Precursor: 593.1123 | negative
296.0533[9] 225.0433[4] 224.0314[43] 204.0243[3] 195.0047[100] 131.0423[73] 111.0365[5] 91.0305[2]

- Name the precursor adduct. [2M-H]-
- Formula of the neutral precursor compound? C9H13F2N3O4S
- Fragment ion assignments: 131.0423 C5H5F2N2-, 111.0365 C5H4FN2-
- Resolved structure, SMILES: C(=O)(O)C(C)N(C)S(=O)(=O)c1cnn(CC(F)F)c1
- Instrument: Bruker timsTOF Pro 2
- Which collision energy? 60 eV
- Collision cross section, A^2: 217.1
